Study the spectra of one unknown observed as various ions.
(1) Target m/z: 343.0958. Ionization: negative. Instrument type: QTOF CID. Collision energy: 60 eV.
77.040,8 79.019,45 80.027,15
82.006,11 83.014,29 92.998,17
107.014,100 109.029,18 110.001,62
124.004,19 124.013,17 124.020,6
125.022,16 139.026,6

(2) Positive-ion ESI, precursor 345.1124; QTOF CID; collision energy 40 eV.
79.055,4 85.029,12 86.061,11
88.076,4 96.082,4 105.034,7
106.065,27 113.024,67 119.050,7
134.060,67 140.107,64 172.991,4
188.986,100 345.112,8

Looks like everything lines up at 344.1031 from 343.0958 as [M-H]-, 344.1051 from 345.1124 as [M+H]+ neutral.
Q: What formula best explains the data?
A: C14H20N2O6S
Q: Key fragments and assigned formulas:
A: from the [M-H]- precursor, 110.001 C5H2O3-, 109.029 C6H5O2-, 107.014 C6H3O2-, 83.014 C4H3O2-, 79.019 C5H3O-
Q: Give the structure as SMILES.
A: COC(=O)c1ccc(S(=O)(=O)NC2CC(N3CCOCC3)C2)o1
